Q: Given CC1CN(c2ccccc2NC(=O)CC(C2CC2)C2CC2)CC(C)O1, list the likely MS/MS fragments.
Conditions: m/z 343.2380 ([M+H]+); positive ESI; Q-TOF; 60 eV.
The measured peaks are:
# intense (> 30 %)
77.039; 91.055; 93.070; 95.086; 107.061; 119.061
# moderate (5–30 %)
67.054; 79.055; 81.070; 93.058; 117.058; 121.076; 133.077; 134.048; 145.076; 147.056; 147.092; 149.108
